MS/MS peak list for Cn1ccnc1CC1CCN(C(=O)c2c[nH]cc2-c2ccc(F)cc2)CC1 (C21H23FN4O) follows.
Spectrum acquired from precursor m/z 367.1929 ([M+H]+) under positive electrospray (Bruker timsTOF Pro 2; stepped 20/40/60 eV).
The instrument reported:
95.061 32 C5H7N2+
96.068 46 C5H8N2+
109.077 20
133.046 123
160.057 152 C10H7FN+
163.124 567
180.150 999
188.052 459 C11H7FNO+
206.129 24 C11H16N3O+
367.193 783 C21H24FN4O+
CCS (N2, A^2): 179.3
